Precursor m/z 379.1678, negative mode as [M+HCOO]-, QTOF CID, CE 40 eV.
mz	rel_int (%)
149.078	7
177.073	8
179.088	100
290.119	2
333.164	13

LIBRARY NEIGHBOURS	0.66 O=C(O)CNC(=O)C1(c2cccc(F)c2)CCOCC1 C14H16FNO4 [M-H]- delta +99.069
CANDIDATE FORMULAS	C18H23FN2O3 (+1.0 ppm), C16H25F3N2S (+1.6 ppm), C14H19FN8O (+9.0 ppm); 38 CHNOPSFCl formulas within 10 ppm
FORMULA	C18H23FN2O3
NEUTRAL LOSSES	CH2O2 (formic acid from the adduct) to 333.164
NAME	N-{[4-(3-fluorophenyl)oxan-4-yl]methyl}-1-methyl-5-oxopyrrolidine-3-carboxamide
SMILES	CN1CC(C(=O)NCC2(c3cccc(F)c3)CCOCC2)CC1=O
